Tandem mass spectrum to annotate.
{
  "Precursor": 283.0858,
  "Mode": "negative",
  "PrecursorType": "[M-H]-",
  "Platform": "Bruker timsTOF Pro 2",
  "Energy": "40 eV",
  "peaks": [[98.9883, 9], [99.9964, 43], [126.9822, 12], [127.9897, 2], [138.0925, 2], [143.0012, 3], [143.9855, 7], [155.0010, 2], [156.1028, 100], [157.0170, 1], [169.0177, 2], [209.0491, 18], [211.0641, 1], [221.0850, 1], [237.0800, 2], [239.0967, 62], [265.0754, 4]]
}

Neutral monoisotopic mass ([M-H]-): 283.0858 + 1.0073 = 284.0931 Da
Searched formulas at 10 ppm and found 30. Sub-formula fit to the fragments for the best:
C13H17ClN2O3 +1.1 ppm, 100%
C12H17N2O4P +1.7 ppm, 100%
C11H13FN4O4 +3.5 ppm, 99%
Both C13H17ClN2O3 and C12H17N2O4P account for the product ions equally. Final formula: C13H17ClN2O3 (+1.1 ppm, RDBE 6).
Sub-formulas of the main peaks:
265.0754 C13H14ClN2O2-, loss of water (H2O)
239.0967 C12H16ClN2O-, loss of carbon dioxide (CO2)
209.0491 C10H10ClN2O-, loss of C3H6O2 (methyl acetate or propionic acid)
156.1028 C8H14NO2-, loss of C5H2ClNO
126.9822 C5H2ClNO-, loss of C8H14NO2
99.9964 C4H3ClN-, loss of C9H13NO3
98.9883 C4H2ClN-, loss of C9H14NO3
Pretty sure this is C(CC1CCCN(C(=O)c2cc(Cl)c[nH]2)C1)C(=O)O - formula checks out as C13H17ClN2O3.
